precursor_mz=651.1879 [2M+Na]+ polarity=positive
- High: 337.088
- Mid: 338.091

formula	C13H13F3N4O2
rdbe	8
instrument	Bruker timsTOF Pro 2
collision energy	40 eV
ccs	254.6
